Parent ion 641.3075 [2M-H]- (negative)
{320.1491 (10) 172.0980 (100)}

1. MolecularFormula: C17H23NO5
2. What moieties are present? carboxylic acid, amide, methoxy, benzene ring
3. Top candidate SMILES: COc1ccc(CC(=O)N(CCC(=O)O)C2CCOCC2)cc1
4. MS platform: Bruker timsTOF Pro 2
5. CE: 40 eV
6. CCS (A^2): 250.1
